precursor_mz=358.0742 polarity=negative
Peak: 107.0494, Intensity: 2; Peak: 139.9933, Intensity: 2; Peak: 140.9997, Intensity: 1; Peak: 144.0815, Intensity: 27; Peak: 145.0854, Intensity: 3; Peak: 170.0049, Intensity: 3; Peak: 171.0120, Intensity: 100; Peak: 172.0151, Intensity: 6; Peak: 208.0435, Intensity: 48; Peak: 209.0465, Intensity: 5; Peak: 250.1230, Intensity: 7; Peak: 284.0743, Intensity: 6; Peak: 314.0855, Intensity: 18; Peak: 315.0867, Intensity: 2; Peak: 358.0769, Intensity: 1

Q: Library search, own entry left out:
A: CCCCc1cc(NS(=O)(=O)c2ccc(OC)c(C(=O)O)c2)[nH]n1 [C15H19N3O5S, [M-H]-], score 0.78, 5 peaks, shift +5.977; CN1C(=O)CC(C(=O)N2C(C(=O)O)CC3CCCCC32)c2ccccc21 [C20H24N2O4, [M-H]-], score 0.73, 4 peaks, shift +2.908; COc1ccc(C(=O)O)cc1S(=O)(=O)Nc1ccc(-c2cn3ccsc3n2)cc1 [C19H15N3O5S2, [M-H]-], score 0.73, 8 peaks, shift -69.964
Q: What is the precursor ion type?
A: [M-H]-
Q: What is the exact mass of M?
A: 359.0827
Q: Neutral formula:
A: C18H17NO5S
Q: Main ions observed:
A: 314.0855 C17H16NO3S-; 284.0743 C16H14NO2S-; 208.0435 C10H10NO2S-; 171.0120 C7H7O3S-; 144.0815 C10H10N-
Q: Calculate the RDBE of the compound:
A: 11
Q: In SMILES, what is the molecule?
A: COc1cc(S(=O)(=O)N2CC3(CC3)c3ccccc32)ccc1C(=O)O
Q: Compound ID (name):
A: 4-({1',2'-dihydrospiro[cyclopropane-1,3'-indol]-1'-yl}sulfonyl)-2-methoxybenzoic acid
Q: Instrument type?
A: Bruker timsTOF Pro 2
Q: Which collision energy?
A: 20 eV
Q: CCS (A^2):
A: 191.0
